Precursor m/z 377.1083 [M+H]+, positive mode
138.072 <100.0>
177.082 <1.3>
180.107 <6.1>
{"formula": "C17H17FN4O3S", "precursor_ion": "C17H18FN4O3S+", "groups": "aniline nitrogen; sulfonamide; benzene ring; pyridine; piperazine; aryl fluoride", "smiles": "Cc1noc2ncc(S(=O)(=O)N3CCN(c4ccccc4F)CC3)cc12", "instrument": "Bruker timsTOF Pro 2", "collision_energy": "40 eV", "ccs": "187.1"}
